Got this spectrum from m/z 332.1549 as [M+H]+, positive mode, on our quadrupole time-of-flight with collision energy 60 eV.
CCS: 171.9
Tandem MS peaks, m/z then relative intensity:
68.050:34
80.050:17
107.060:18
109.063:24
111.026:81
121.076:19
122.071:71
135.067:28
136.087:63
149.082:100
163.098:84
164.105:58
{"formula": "C16H21N5OS", "name": "2-{3-cyclopropyl-5H,6H,7H,8H-[1,2,4]triazolo[4,3-a]pyrazin-7-yl}-N-[2-(thiophen-3-yl)ethyl]acetamide", "smiles": "O=C(CN1CCn2c(nnc2C2CC2)C1)NCCc1ccsc1"}
